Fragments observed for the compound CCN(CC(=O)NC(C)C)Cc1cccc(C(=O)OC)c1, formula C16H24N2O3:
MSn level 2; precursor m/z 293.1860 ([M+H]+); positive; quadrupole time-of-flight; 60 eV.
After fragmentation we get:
M/Z = 65.0389 77.0387 78.0463 89.0388 90.0465 91.0545 105.0338 106.0417 118.0413 119.0495 121.0651 149.0601
int = 6 4 4 8 11 100 7 6 5 58 3 24
assignment = - [C6H5+] [C6H6+] [C7H5+] [C7H6+] [C7H7+] [C7H5O+] [C7H6O+] [C8H6O+] [C8H7O+] [C8H9O+] [C9H9O2+]
